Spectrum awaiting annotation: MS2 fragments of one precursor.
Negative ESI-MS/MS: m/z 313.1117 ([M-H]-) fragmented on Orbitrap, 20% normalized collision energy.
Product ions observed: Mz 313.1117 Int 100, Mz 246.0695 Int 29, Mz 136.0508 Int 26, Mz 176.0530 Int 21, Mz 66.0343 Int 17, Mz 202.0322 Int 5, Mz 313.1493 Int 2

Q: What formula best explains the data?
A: C16H18N4OS
Q: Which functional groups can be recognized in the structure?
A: amide; thiophene; pyrazole
Q: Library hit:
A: EiM08-39301
Q: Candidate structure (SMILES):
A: Cc1n[nH]c(C)c1NC(=O)CC(c1ccsc1)n1cccc1
